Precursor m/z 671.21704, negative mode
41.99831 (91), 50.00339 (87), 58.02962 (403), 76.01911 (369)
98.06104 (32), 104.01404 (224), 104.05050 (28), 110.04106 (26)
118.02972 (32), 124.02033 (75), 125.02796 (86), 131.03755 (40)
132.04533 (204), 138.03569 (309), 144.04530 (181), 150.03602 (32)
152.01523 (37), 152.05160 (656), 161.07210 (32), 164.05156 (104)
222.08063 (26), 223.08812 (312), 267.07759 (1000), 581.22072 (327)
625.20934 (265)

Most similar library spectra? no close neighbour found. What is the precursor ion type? [M+HCOO]-. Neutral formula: C31H32F2N4O8. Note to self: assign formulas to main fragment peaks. 625.20934 C31H31F2N4O8-, 581.22072 C30H31F2N4O6-, 267.07759 C15H11N2O3-, 223.08812 C14H11N2O-, 152.05160 C8H7FNO-, 138.03569 C7H5FNO-, 76.01911 C5H2N-, 58.02962 C2H4NO-. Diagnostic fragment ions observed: 41.99831 = cyanate. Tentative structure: CC(=O)NCC1CN(c2ccc(OCC3(O)CCN(c4cc5c(cc4F)c(=O)c(C(=O)O)cn5C4CC4)CC3)c(F)c2)C(=O)O1. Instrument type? Orbitrap ID-X, MSn scans merged into one pseudo-MS2. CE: stepped or merged NCE 15/20/40/60.
